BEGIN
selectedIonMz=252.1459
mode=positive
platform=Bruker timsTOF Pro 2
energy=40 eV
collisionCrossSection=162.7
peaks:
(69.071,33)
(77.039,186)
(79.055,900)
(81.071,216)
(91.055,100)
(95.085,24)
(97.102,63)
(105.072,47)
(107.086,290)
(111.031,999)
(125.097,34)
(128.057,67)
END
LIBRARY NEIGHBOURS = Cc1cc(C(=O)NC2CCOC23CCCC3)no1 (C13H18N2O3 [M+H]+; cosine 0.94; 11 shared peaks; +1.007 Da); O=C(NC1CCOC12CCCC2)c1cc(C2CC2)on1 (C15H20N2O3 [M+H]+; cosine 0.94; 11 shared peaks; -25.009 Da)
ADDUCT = [M+H]+
CANDIDATE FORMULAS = C11H17N5O2 (+1.6 ppm), C11H25NOS2 (+3.5 ppm), C9H22N3O3P (-5.0 ppm), C10H22ClN3O2 (-5.7 ppm); 7 CHNOPSFCl formulas within 10 ppm
FORMULA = C11H17N5O2
SMILES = NC(=O)c1n[nH]nc1NC(=O)CCC1CCCC1
